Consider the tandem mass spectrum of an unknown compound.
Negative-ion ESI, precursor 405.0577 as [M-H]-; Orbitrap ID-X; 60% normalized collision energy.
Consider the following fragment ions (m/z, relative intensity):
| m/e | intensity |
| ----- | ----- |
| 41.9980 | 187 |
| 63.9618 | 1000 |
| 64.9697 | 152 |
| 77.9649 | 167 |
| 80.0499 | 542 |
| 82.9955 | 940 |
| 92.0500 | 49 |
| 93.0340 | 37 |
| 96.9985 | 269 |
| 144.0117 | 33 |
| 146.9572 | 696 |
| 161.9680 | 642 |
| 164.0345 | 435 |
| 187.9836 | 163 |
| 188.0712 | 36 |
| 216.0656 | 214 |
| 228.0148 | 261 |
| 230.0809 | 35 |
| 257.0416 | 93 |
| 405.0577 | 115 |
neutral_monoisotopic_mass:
406.0657
What's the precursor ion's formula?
C18H17N2O5S2-
For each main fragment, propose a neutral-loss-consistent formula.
161.9680 C4H4NO2S2-, 146.9572 C4H3O2S2-, 82.9955 C4H3S-, 80.0499 C5H6N-, 63.9618 O2S-
Assignment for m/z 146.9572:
C4H3O2S2-
Proposed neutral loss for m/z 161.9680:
C14H13NO3
Diagnostic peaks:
41.9980 = cyanate
Formula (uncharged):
C18H18N2O5S2
Unsaturation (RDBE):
11
Functional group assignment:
amide, sulfonamide, benzene ring, piperidine, pyrrolidine, thiophene
Give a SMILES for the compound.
O=C(c1ccc2c(c1)OCO2)N1CC2CC1CC2NS(=O)(=O)c1cccs1
